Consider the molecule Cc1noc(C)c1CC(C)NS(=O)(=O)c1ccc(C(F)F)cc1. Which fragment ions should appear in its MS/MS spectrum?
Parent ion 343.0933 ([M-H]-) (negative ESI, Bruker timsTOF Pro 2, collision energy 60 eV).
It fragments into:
|| M/Z || Height (%) || Annotation ||
|| 87.0235 || 7 || C7H3- ||
|| 101.0391 || 17 ||  ||
|| 102.0339 || 26 || C7H4N- ||
|| 103.0180 || 3 || C7H3O- ||
|| 107.0294 || 57 || C7H4F- ||
|| 121.0450 || 19 ||  ||
|| 122.0405 || 19 ||  ||
|| 123.0246 || 18 ||  ||
|| 127.0359 || 100 || C7H5F2- ||
|| 128.0508 || 3 ||  ||
|| 143.0300 || 2 ||  ||
|| 148.0562 || 2 ||  ||
|| 190.9976 || 9 ||  ||
|| 206.0087 || 2 || C7H6F2NO2S- ||
